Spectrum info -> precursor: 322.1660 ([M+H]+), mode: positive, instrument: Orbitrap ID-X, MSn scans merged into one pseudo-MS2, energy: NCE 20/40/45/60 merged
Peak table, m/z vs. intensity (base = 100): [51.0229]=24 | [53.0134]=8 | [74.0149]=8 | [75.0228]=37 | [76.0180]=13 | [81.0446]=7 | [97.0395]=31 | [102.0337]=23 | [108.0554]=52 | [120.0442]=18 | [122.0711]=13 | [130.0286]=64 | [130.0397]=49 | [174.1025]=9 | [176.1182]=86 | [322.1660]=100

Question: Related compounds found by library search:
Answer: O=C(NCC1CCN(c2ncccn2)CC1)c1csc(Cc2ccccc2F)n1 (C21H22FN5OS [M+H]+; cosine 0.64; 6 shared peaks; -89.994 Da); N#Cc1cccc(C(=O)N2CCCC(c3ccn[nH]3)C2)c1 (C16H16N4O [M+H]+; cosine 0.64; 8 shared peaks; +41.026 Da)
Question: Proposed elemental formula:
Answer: C18H19N5O
Question: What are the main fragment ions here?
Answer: 176.1182 C10H14N3+; 130.0286 C8H4NO+; 122.0711 C6H8N3+; 120.0442 C7H6NO+; 108.0554 C5H6N3+; 102.0337 C7H4N+; 75.0228 C6H3+; 51.0229 C4H3+
Question: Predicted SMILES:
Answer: N#Cc1ccc(C(=O)NCC2CCN(c3ncccn3)CC2)cc1
